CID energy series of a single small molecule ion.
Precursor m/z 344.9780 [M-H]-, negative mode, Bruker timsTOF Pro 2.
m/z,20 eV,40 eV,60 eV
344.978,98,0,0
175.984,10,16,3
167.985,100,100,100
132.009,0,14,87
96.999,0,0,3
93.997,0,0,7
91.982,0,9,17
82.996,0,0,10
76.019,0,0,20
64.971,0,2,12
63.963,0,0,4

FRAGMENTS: 175.984 C5H6NO2S2-; 167.985 C7H3ClNO2-; 132.009 C7H2NO2-; 91.982 CH2NO2S-; 76.019 C5H2N-; 64.971 HO2S-
FORMULA: C12H11ClN2O4S2
SMILES: C(=O)(Nc1ccc(Cl)cc1O)c1cc(S(=O)(=O)NC)cs1
